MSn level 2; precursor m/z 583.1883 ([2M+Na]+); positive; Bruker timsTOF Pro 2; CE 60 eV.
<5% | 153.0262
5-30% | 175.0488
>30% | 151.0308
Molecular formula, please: C12H16N4O2S
Can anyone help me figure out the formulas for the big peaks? 151.0308 C5H8N2NaS+
Detected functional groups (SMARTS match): urea, thiazole
Best-matching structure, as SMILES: CC(C)c1cc(NC(=O)N(C)Cc2nccs2)no1
Compound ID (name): 1-methyl-3-[5-(propan-2-yl)-1,2-oxazol-3-yl]-1-[(1,3-thiazol-2-yl)methyl]urea
